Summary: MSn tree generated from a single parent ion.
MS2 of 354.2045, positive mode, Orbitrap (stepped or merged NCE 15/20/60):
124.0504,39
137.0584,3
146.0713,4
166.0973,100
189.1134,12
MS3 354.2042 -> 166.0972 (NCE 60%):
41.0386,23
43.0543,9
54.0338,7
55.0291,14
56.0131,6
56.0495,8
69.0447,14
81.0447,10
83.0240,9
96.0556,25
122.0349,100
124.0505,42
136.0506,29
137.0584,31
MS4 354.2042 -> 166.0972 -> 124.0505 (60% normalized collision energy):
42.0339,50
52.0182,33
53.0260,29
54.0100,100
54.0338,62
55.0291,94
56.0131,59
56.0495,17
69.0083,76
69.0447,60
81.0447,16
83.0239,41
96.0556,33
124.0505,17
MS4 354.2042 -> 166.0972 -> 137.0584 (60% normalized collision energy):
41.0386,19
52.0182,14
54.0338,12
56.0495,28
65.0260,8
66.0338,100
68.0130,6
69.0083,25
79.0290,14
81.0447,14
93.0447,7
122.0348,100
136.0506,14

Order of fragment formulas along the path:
C18H24N7O+ -(C10H12N4)-> C8H12N3O+ -(C3H6)-> C5H6N3O+
C18H24N7O+ -(C10H12N4)-> C8H12N3O+ -(C2H5)-> C6H7N3O+
1. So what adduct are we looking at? [M+H]+
2. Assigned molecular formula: C18H23N7O
3. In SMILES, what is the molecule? N#Cc1ccc(N2CCN(C(=O)Nc3cc(CCC)nn3C)CC2)nc1
